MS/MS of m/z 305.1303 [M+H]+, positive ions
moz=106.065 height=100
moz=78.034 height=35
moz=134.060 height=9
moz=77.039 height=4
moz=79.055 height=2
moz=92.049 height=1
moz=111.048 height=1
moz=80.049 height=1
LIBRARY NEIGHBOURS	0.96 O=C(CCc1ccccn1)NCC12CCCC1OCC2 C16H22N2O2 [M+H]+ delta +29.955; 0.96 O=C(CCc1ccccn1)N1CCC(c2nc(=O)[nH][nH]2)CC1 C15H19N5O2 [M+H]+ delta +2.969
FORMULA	C16H17FN2O3
RDBE	9
SMILES	COc1cc(OC)c(NC(=O)CCc2ccccn2)cc1F
INSTRUMENT	Bruker timsTOF Pro 2
COLLISION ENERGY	60 eV
CCS	174.2
